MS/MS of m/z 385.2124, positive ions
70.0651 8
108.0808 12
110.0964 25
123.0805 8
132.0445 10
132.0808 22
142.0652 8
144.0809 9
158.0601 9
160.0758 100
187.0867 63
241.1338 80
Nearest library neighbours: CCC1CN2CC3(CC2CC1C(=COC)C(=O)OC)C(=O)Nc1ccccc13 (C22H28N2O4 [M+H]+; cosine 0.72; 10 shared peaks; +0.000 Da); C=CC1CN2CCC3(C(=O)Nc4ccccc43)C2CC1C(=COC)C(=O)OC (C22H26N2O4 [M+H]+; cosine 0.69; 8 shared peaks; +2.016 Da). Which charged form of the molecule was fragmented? [M+H]+. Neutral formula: C22H28N2O4. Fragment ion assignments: 241.1338 C15H17N2O+; 187.0867 C11H11N2O+; 160.0758 C10H10NO+. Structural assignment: CCC1CN2CCC3(C(=O)Nc4ccccc43)C2CC1C(=COC)C(=O)OC. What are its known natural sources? Uncaria rhynchophylla, Uncaria tomentosa, Uncaria attenuata, Mitragyna speciosa, among others. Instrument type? Orbitrap ID-X. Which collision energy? 60% (normalized).
